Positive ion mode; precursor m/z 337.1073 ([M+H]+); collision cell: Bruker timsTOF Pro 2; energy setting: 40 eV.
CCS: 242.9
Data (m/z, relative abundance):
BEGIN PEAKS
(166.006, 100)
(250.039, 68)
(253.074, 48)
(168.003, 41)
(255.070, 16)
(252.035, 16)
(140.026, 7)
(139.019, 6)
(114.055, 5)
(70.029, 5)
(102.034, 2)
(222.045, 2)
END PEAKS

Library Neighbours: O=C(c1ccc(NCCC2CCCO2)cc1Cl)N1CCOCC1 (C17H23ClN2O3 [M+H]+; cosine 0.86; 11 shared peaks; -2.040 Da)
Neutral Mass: 336.0989
Candidate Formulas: C15H17ClN4O3 (+3.3 ppm), C7H22Cl2N8OS (-4.2 ppm), C10H22FO9P (+4.4 ppm), C8H13F5N6O3 (+9.2 ppm), C8H22ClFN6OS2 (+9.3 ppm); 93 CHNOPSFCl formulas within 10 ppm
Formula: C15H17ClN4O3
Precursor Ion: C15H18ClN4O3+
Neutral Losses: C4H9NO (morpholine) to 250.039
Smiles: Cc1nc(CNc2ccc(C(=O)N3CCOCC3)c(Cl)c2)no1
